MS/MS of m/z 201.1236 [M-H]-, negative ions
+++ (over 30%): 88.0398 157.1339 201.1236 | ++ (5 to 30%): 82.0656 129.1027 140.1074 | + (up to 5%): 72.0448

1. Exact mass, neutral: 202.1317
2. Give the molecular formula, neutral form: C9H18N2O3
3. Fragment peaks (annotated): 157.1339 C8H17N2O-; 140.1074 C8H14NO-; 129.1027 C6H13N2O-; 88.0398 C3H6NO2-; 82.0656 C5H8N-
4. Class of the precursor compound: Organic acids and derivatives / Carboxylic acids and derivatives
5. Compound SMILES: CC(C)CC(N)C(=O)NC(C)C(=O)O
6. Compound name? L-Leucyl-L-alanine
7. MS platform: Orbitrap ID-X
8. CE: 30% (normalized)
